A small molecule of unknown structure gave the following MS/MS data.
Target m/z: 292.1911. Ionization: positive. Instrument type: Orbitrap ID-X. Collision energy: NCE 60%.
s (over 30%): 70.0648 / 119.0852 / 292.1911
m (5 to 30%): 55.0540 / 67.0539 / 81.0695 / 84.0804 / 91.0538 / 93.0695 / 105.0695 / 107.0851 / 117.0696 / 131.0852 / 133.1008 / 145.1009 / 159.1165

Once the [M+H]+ adduct is accounted for, M = 292.1911 - 1.0073 = 291.1838 Da.
6 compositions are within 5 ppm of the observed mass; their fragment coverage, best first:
C17H25NO3 +1.3 ppm, 100%
C11H26N5O2P +4.8 ppm, 52%
C10H25N7OS -1.1 ppm, 46%
Most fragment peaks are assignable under C17H25NO3, so it is kept (+1.3 ppm, RDBE 6).
Can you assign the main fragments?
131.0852 C10H11+, loss of C7H15NO3
119.0852 C9H11+, loss of C8H15NO3
107.0851 C8H11+, loss of C9H15NO3
105.0695 C8H9+, loss of C9H17NO3
70.0648 C4H8N+, loss of C13H18O3; pyrrolinium (proline/pyrrolidine immonium)
Hit: 2-Oxostenine, C17H25NO3, CCC1C2CCCCN3C(=O)CC(C4C(C)C(=O)OC14)C23
Compound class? Stenine-type alkaloids
List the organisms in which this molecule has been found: Stemona tuberosa, Stemona sessilifolia
